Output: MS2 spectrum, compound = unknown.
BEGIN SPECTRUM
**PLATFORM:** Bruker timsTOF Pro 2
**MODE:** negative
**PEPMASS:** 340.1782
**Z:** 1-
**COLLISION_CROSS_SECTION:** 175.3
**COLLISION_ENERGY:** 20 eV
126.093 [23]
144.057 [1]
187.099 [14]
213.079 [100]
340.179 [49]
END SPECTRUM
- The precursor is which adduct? [M-H]-
- Neutral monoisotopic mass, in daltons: 341.1852
- Determine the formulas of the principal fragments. 213.079 C11H9N4O-, 187.099 C10H11N4-, 126.093 C7H12NO-
- State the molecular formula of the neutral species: C18H23N5O2
- Translate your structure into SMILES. C1(=O)C(C(=O)NC2CN(c3nc4ccccc4[nH]3)C2)CCCCN1C
